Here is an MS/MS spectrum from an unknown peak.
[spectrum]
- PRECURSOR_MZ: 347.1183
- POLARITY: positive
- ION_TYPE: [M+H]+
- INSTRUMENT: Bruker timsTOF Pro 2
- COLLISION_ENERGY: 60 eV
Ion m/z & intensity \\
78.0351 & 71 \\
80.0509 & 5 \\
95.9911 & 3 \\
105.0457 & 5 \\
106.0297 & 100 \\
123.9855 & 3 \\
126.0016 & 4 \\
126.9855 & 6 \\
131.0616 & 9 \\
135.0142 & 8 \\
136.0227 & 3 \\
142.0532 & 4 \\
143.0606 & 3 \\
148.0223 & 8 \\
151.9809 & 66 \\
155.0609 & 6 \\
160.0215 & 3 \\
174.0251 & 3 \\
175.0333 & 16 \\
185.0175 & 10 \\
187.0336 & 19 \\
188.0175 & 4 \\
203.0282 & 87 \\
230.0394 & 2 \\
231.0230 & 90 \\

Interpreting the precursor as [M+H]+ gives M = 347.1183 - 1.0073, i.e. 346.1110 Da.
Formula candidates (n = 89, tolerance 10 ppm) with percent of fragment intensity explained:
C10H17F3N4O6 +2.9 ppm, 73%
C16H18N4O3S +3.1 ppm, 86%
C15H20ClFN2O4 +4.2 ppm, 78%
Under C16H18N4O3S, m/z 126.0016 reads as C5H4NOS+; under C15H20ClFN2O4 it has no valid formula.
The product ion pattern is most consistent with C16H18N4O3S (mass error +3.1 ppm, RDBE 10).
Consistent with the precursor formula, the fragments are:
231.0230 C11H7N2O2S+, loss of C5H12N2O
203.0282 C10H7N2OS+, loss of C6H12N2O2
187.0336 C10H7N2S+, loss of C6H12N2O3
185.0175 C10H5N2S+, loss of C6H14N2O3
175.0333 C9H7N2S+, loss of C7H12N2O3
151.9809 C6H2NO2S+, loss of C10H17N3O
106.0297 C6H4NO+, loss of C10H15N3O2S
80.0509 C5H6N+, loss of C11H13N3O3S
78.0351 C5H4N+, loss of C11H15N3O3S
Possible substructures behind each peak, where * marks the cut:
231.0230 *C(=O)c1sccc1NC(=O)c1ccncc1
203.0282 *c1sccc1NC(=O)c1ccncc1
151.9809 *C(=O)Nc1ccsc1C(*)=O
106.0297 *C(=O)c1ccncc1
Note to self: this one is CCCNC(=O)CNC(=O)c1sccc1NC(=O)c1ccncc1, C16H18N4O3S.
